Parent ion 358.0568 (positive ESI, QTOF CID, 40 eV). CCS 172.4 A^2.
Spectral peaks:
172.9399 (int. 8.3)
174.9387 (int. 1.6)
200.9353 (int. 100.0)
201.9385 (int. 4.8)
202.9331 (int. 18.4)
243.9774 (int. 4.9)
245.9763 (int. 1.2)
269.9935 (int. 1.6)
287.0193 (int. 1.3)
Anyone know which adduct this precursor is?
[M+H]+
Exact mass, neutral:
357.0488
Peak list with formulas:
243.9774 C9H8BrFNO+; 200.9353 C7H3BrFO+; 172.9399 C6H3BrF+
Write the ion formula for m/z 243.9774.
C9H8BrFNO+
Which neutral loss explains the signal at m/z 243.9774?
C5H10N2O
Composition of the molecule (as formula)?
C14H17BrFN3O2
IHD?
7
Functional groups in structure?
amide; urea; benzene ring; piperazine; aryl fluoride; aryl bromide
Assigned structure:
CCNC(=O)N1CCN(C(=O)c2ccc(Br)c(F)c2)CC1
